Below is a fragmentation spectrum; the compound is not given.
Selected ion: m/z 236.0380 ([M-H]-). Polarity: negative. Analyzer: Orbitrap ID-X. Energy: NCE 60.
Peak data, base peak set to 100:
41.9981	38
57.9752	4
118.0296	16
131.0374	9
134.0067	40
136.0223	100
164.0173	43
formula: C11H11NO3S
smiles: O=C(O)CCN1C(=O)CSc2ccccc21
